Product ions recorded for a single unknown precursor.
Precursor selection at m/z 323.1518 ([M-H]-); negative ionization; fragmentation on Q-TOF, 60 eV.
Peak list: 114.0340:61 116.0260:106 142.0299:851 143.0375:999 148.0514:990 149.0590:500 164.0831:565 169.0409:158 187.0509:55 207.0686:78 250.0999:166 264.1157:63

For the [M-H]- case the neutral comes to 323.1518 + 1.0073 = 324.1591 Da.
Within 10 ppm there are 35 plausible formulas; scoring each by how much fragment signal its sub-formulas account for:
C11H20N10S -0.7 ppm, 98%
C18H20N4O2 +1.4 ppm, 100%
C11H17FN10O +6.1 ppm, 100%
C14H16N10 +9.7 ppm, 100%
No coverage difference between C18H20N4O2 and C14H16N10 was observed; formula = C18H20N4O2 (+1.4 ppm, RDBE 11).
Interpretation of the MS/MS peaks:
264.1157 C16H14N3O-, loss of C2H5NO
187.0509 C10H7N2O2-, loss of C8H12N2
169.0409 C10H5N2O-, loss of C8H14N2O
164.0831 C8H10N3O-, loss of C10H9NO
148.0514 C7H6N3O-, loss of C11H13NO
142.0299 C9H4NO-, loss of C9H15N3O
114.0340 C8H4N-, loss of C10H15N3O2
So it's CC(C)c1n[nH]c(NC(=O)c2cnc3cc(OC)ccc3c2)c1C, which fits C18H20N4O2.
